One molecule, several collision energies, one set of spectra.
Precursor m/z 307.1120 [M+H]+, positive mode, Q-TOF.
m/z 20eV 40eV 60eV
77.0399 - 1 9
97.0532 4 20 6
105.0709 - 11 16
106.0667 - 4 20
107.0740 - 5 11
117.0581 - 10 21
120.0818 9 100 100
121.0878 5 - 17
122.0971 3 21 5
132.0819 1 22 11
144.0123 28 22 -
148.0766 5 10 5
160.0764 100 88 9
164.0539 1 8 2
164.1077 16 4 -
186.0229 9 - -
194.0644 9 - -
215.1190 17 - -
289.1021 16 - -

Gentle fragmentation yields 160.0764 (C10H10NO+) as the main ion, while stronger fragmentation makes 120.0818 (C8H10N+) the main ion.
FRAGMENTS: 289.1021 C15H17N2O2S+, 164.1077 C10H14NO+, 160.0764 C10H10NO+, 144.0123 C5H6NO2S+, 132.0819 C9H10N+, 122.0971 C8H12N+, 120.0818 C8H10N+, 117.0581 C8H7N+
FORMULA: C15H18N2O3S
SMILES: Cc1cc(CS(=O)CC(=O)Nc2c(C)cccc2C)no1
NAME: N-(2,6-dimethylphenyl)-2-[(5-methyl-1,2-oxazol-3-yl)methanesulfinyl]acetamide
